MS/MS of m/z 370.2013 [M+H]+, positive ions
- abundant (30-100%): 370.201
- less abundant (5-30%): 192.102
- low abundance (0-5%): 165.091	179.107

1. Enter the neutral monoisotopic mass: 369.1940
2. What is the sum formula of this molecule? C22H27NO4
3. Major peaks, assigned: 192.102 C11H14NO2+, 165.091 C10H13O2+
4. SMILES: COc1cc2c(cc1OC)C1C(C)c3ccc(OC)c(OC)c3CN1CC2
5. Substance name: Corydaline
6. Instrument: Orbitrap ID-X
7. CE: 20% (normalized)
